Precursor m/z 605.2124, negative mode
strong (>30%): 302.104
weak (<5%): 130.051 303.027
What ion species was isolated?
[2M-H]-
What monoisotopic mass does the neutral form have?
303.1107
What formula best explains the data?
C16H17NO5
Compound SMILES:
C(C)(C(=O)N1CCOC(C(=O)O)C1)c1cc2ccccc2o1
MS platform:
Bruker timsTOF Pro 2
CE:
20 eV
CCS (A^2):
232.9
